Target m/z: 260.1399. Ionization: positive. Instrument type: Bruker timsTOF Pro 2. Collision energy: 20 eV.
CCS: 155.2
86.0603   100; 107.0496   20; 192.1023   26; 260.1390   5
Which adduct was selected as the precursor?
[M+H]+
Which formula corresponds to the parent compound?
C14H17N3O2
Label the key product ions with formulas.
192.1023 C11H14NO2+; 107.0496 C7H7O+; 86.0603 C4H8NO+
Do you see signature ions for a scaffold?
107.0496 = hydroxybenzyl
Which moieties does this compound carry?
amide, phenol, benzene ring, imidazole
Enter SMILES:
O=C(CCCn1ccnc1)NCc1ccc(O)cc1
